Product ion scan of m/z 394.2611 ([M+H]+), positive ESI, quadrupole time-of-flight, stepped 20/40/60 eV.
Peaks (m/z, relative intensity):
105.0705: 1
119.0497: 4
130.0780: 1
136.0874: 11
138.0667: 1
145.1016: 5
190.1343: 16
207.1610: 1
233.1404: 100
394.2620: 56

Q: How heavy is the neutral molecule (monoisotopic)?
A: 393.2529
Q: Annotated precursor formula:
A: C23H32N5O+
Q: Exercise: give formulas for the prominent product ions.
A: 233.1404 C12H17N4O+, 190.1343 C11H16N3+, 145.1016 C11H13+, 136.0874 C7H10N3+
Q: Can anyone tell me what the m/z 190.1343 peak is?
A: C11H16N3+
Q: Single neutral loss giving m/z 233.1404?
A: C11H15N
Q: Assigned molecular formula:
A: C23H31N5O
Q: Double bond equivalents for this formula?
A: 11
Q: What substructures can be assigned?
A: aniline nitrogen, urea, benzene ring, piperidine, pyrrolidine, pyrimidine
Q: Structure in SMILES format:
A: Cc1cc(N2CCC(NC(=O)N3CCCC3c3ccccc3C)CC2)nc(C)n1
Q: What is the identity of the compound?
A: N-[1-(2,6-dimethylpyrimidin-4-yl)piperidin-4-yl]-2-(2-methylphenyl)pyrrolidine-1-carboxamide
